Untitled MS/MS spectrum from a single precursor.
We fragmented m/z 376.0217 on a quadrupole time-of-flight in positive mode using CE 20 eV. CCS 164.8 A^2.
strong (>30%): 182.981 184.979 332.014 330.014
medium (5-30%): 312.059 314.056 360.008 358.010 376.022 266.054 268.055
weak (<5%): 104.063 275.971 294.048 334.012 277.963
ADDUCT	[M+H]+
FORMULA	C14H18BrNO4S
GROUPS	carboxylic acid; sulfonamide; benzene ring; piperidine; aryl bromide
SMILES	O=C(O)C1CCN(S(=O)(=O)CCc2ccccc2Br)CC1
